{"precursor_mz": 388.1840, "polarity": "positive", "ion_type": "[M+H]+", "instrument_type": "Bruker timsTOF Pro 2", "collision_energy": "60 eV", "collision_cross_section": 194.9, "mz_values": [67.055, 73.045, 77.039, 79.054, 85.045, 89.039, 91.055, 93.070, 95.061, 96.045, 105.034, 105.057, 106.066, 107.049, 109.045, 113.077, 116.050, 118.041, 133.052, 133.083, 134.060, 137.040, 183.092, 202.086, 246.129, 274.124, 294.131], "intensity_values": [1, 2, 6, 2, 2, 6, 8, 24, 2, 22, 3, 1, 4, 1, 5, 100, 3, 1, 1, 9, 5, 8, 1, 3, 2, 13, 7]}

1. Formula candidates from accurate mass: C14H23F2N9S (+0.5 ppm), C14H30ClN3O7 (-1.3 ppm), C21H23F2N3O2 (+2.3 ppm), C27H21N3 (+8.2 ppm), C14H31Cl2N5O3 (-9.5 ppm); 82 CHNOPSFCl formulas within 10 ppm
2. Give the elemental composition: C21H23F2N3O2
3. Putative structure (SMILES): CC1(C(=O)NCc2ccc(C(=O)Nc3ccncc3)cc2)CCC(F)(F)CC1
